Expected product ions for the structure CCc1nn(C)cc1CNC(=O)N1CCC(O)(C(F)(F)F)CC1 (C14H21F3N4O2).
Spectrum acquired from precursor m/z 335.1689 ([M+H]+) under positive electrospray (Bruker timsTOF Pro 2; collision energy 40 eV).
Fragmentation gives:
83.0607 / 24 (C4H7N2+)
95.0607 / 45 (C5H7N2+)
109.0764 / 54 (C6H9N2+)
111.0920 / 183 (C6H11N2+)
123.0919 / 594 (C7H11N2+)
149.0718 / 22
166.0980 / 999 (C8H12N3O+)
196.0585 / 81 (C7H9F3NO2+)
